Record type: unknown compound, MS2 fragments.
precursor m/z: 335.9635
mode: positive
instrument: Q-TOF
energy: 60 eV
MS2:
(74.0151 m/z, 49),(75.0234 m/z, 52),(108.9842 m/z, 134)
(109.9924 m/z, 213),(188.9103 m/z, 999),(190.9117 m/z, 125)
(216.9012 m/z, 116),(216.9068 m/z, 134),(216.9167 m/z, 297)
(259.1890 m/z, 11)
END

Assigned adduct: [M+H]+. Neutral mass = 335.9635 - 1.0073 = 334.9562 Da.
The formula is C11H11BrClNO4 (+0.7 ppm, RDBE 6).
Product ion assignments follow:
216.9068 C7H3BrClO+, loss of C4H9NO3
188.9103 C6H3BrCl+, loss of C5H9NO4
109.9924 C6H3Cl+, loss of C5H9BrNO4
108.9842 C6H2Cl+, loss of C5H10BrNO4
75.0234 C6H3+, loss of C5H9BrClNO4
Fragment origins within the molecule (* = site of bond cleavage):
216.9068 *C(=O)c1ccc(Br)cc1Cl
188.9103 *c1ccc(Br)cc1Cl
109.9924 *c1ccc(*)c(Cl)c1
108.9842 *c1ccc(*)c(Cl)c1
Note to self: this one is CC(O)(CNC(=O)c1ccc(Br)cc1Cl)C(=O)O, C11H11BrClNO4.
